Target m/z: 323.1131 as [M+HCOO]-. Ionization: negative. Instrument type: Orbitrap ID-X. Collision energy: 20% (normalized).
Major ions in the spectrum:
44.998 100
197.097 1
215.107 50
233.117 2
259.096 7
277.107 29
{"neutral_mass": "278.1154", "formula": "C15H18O5", "np_class": "Terpenoids > Sesquiterpenoids > Guaiane sesquiterpenoids", "groups": "lactone; ketone; alcohol", "smiles": "CC1=C2C(=O)C=C(CO)C2C2OC(=O)C(C)C2C(O)C1", "name": "11beta,13-Dihydrolactucin"}
